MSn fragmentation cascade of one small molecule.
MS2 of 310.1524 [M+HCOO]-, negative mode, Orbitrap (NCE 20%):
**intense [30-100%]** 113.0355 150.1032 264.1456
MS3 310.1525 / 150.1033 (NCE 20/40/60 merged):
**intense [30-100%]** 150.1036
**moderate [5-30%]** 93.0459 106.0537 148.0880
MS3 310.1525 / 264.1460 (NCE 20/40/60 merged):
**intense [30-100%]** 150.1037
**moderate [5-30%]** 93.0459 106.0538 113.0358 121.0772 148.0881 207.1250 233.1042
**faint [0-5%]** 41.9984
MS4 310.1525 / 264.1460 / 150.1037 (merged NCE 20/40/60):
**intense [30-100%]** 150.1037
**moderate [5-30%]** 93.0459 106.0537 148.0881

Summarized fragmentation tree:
C13H20N5O4-, minus C5H8N2O4 gives C8H12N3-
C13H20N5O4-, minus CH2O2 gives C12H18N5O2-, minus C4H6N2O2 gives C8H12N3-
- Deduce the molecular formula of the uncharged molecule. C12H19N5O2
- Annotation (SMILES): CNC(=O)NCC(=O)N1CCC(c2cnc[nH]2)CC1
